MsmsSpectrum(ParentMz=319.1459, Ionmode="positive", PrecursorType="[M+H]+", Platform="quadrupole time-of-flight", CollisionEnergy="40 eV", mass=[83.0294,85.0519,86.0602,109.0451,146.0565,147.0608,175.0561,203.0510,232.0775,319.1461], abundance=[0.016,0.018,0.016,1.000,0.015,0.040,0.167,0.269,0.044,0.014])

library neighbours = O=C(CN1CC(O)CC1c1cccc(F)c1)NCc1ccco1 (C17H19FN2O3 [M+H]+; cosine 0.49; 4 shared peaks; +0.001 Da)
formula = C17H19FN2O3
fragments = 232.0775 C13H11FNO2+, 203.0510 C12H8FO2+, 109.0451 C7H6F+
smiles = O=C(NCc1ccc(F)cc1)c1occc1CN1CCOCC1
